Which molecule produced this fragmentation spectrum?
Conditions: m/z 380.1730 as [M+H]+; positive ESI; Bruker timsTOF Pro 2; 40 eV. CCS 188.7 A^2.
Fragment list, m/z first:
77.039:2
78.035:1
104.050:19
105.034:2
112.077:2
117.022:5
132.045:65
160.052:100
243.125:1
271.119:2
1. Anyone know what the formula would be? C20H21N5O3
2. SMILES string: Cn1nnc2cc(C(=O)N3CCC(C(=O)Nc4ccccc4O)CC3)ccc21
